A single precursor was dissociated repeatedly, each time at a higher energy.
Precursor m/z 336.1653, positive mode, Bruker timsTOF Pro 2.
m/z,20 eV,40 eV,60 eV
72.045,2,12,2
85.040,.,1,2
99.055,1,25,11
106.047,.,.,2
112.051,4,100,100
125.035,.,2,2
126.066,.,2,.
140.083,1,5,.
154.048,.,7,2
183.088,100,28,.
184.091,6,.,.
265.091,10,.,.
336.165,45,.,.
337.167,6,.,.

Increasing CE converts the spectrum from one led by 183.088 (C7H11N4O2+) to one led by 112.051 (C4H6N3O+).
Adduct	[M+H]+
Fragments	183.088 C7H11N4O2+, 112.051 C4H6N3O+, 72.045 C3H6NO+
Formula	C13H20F3N5O2
Smiles	Cn1cnn(CC(=O)N2CCN(CC(F)(F)F)CC2(C)C)c1=O
